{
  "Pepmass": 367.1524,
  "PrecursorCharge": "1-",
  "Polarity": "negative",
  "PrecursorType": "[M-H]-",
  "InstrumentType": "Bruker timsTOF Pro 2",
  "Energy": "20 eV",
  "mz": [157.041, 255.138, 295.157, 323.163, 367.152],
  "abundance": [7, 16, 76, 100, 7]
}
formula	C18H20N6O3
smiles	Cn1nc(C(C)(C)C)cc1C(=O)Nc1cccc(-n2cc(C(=O)O)nn2)c1
